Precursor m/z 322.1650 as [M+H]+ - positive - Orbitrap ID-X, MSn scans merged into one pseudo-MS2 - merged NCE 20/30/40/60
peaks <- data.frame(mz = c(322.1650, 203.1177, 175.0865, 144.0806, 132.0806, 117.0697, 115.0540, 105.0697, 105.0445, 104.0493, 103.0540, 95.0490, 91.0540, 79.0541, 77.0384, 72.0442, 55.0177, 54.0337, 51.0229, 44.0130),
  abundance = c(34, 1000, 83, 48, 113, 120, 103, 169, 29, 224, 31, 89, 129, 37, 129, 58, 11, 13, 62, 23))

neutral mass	321.1590
precursor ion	C18H20N5O+
fragments	203.1177 C12H15N2O+, 132.0806 C9H10N+, 117.0697 C9H9+, 104.0493 C7H6N+, 77.0384 C6H5+
diagnostic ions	77.0384 = phenyl
formula	C18H19N5O
rdbe	12
groups	amide; benzene ring
smiles	CCC(=NNC(=O)CCn1nnc2ccccc21)c1ccccc1
